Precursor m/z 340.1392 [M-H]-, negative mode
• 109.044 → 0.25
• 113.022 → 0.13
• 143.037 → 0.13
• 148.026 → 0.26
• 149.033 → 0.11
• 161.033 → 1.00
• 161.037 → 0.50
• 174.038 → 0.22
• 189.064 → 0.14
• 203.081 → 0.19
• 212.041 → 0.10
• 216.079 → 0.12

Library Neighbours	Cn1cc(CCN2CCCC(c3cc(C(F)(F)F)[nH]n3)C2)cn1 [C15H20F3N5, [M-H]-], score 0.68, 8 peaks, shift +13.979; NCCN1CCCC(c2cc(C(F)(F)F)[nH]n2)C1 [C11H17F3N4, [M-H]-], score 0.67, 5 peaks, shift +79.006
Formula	C15H18F3N5O
Groups	tertiary amine; piperidine; pyrazole; trifluoromethyl
Smiles	FC(F)(F)c1cc(C2CCCN(Cc3nnc(C4CC4)o3)C2)n[nH]1
Instrument	Bruker timsTOF Pro 2
Collision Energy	60 eV
Ccs	181.2
